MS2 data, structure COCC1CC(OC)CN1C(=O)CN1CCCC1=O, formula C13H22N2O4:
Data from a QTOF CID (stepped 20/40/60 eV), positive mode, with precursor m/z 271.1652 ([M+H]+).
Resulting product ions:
# Product m/z,Rel. Int. [%],label
70.0661,5,C4H8N+
82.0657,5,C5H8N+
98.0607,100,C5H8NO+
114.0916,7,C6H12NO+
126.0555,38,C6H8NO2+
146.1182,63,C7H16NO2+
239.1395,6,C12H19N2O3+
271.1653,7,C13H23N2O4+
Ion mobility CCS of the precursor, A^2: 158.8
